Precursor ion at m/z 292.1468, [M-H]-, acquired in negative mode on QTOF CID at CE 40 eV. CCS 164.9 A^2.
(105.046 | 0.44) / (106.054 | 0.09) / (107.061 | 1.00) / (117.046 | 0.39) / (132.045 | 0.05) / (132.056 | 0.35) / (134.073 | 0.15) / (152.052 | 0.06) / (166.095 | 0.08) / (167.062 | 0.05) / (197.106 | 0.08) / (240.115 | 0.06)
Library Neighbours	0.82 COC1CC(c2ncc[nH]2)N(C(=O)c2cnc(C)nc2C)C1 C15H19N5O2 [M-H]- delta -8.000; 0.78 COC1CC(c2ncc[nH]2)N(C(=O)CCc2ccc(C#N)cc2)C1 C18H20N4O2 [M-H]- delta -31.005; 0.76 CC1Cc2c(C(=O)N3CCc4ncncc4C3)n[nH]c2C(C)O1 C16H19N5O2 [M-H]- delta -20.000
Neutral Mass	293.1540
Formula	C15H20FN3O2
Fragments	240.115 C11H15FN3O2-; 152.052 C8H7FNO-; 132.056 C7H6N3-; 132.045 C8H6NO-; 117.046 C7H5N2-; 107.061 C6H7N2-; 105.046 C6H5N2-
Smiles	COC1CC(c2ncc[nH]2)N(C(=O)C(F)=C2CCCC2)C1
